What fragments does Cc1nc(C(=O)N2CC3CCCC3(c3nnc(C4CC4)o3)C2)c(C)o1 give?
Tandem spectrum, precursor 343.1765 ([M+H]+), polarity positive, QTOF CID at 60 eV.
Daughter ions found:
HIGH:
82.029 [C4H4NO+]; 124.040 [C6H6NO2+]
MID:
96.045 [C5H6NO+]
LOW:
77.039; 93.070 [C7H9+]; 105.070; 108.081 [C7H10N+]
